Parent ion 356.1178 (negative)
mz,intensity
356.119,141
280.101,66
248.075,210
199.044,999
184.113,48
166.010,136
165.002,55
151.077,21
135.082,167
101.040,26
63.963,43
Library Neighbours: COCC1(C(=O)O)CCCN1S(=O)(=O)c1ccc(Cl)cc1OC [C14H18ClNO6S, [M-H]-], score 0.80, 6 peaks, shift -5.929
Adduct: [M-H]-
Candidate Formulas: C16H23NO6S (+1.3 ppm), C22H16FN3O (-7.5 ppm), C17H19ClF3N3 (+8.7 ppm), C9H15F4N9O2 (-9.5 ppm); 73 CHNOPSFCl formulas within 10 ppm
Formula: C16H23NO6S
Fragments: 280.101 C14H18NO3S-; 248.075 C13H14NO2S-; 199.044 C9H11O3S-; 166.010 C8H6O2S-; 135.082 C9H11O-
Rdbe: 6
Smiles: COCCc1ccc(S(=O)(=O)N2CCCC2(COC)C(=O)O)cc1
Instrument: Bruker timsTOF Pro 2
Collision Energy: 20/40/60 eV combined
Ccs: 180.0
